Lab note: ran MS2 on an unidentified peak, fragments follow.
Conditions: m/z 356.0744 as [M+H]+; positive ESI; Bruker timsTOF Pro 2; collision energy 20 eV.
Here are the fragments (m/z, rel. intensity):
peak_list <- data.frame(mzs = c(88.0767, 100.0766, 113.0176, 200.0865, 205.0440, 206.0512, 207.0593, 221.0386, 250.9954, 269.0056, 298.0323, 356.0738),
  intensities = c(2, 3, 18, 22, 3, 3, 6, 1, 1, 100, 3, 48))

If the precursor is [M+H]+, then M = 356.0744 - 1.0073 = 355.0671 Da.
Formula: C14H17N3O4S2, +3.0 ppm, RDBE 8 (one of 117 candidates at 10 ppm).
Interpreting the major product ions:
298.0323 C11H12N3O3S2+, loss of C3H6O
269.0056 C10H9N2O3S2+, loss of C4H9NO
207.0593 C10H11N2OS+, loss of C4H7NO3S
205.0440 C10H9N2OS+, loss of C4H9NO3S
113.0176 C4H5N2S+, loss of C10H13NO4S
Explained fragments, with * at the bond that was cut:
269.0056 *S(=O)(=O)c1ccccc1OCc1nnc(C)s1
207.0593 *c1ccccc1OCc1nnc(C)s1
205.0440 *c1ccccc1OCc1nnc(C)s1
113.0176 *Cc1nnc(C)s1
The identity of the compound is Cc1nnc(COc2ccccc2S(=O)(=O)N2CC(CO)C2)s1, formula C14H17N3O4S2.
